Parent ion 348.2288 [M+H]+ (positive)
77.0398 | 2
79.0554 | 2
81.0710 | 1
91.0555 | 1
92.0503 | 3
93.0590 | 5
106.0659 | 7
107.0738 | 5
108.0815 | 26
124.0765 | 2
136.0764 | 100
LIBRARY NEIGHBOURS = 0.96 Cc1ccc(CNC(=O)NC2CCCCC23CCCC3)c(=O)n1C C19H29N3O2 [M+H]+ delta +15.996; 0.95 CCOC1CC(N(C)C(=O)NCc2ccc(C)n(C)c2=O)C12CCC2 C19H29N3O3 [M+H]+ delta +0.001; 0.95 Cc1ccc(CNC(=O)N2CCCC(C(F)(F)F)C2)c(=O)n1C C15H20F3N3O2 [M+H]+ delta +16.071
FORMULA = C19H29N3O3
SMILES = Cc1ccc(CNC(=O)N2CC3(CCOCC3)C2C(C)C)c(=O)n1C
INSTRUMENT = Bruker timsTOF Pro 2
COLLISION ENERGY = 60 eV
CCS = 188.5
